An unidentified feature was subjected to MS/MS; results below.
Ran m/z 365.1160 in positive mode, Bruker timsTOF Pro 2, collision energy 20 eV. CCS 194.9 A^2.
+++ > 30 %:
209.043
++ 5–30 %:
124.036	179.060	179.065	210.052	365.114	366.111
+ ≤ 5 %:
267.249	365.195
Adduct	[M+Na]+
Neutral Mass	342.1263
Precursor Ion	C16H18N6NaOS+
Formula	C16H18N6OS
Smiles	Cc1cnc(C(C)CNC(=O)Nc2ccc(-n3cccn3)nc2)s1
